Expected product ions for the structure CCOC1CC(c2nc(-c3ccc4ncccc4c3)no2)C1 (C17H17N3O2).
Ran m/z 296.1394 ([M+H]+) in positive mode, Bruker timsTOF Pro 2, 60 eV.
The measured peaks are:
big peaks: 116.050, 155.061, 170.072 [C10H8N3+], 171.056 | mid-size peaks: 89.039, 128.050 [C9H6N+], 129.058 [C9H7N+], 142.053, 143.061, 224.083 [C13H10N3O+] | small peaks: 101.039, 102.047
Collision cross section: 179.9
